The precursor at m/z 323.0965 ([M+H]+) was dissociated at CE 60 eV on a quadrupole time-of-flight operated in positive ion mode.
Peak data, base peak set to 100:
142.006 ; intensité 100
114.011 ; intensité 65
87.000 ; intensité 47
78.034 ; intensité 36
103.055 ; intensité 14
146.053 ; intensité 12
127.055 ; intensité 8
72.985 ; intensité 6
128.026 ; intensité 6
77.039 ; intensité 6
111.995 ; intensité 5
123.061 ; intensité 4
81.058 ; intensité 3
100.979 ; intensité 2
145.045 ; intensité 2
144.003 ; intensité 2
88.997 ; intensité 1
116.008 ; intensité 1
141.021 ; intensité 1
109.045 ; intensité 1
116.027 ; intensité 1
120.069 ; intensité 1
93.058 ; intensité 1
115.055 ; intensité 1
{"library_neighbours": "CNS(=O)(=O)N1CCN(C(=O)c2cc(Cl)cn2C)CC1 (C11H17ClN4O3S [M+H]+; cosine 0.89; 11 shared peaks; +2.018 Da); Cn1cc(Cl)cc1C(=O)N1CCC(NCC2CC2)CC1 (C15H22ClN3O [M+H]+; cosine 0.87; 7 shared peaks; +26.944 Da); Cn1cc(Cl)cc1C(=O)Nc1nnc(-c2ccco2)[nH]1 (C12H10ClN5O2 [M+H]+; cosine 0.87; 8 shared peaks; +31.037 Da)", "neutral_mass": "322.0884", "candidate_formulas": "C8H18Cl2F2N6O (+1.6 ppm), C16H16ClFN2O2 (+2.5 ppm), C11H16F2N4O3S (-5.9 ppm), C12H22Cl2F2O3 (-6.8 ppm), C9H12F6N4O2 (+8.6 ppm); 72 CHNOPSFCl formulas within 10 ppm", "formula": "C16H16ClFN2O2", "precursor_ion": "C16H17ClFN2O2+", "smiles": "c1c(F)cccc1C1CC(O)CN1C(=O)c1cc(Cl)cn1C"}
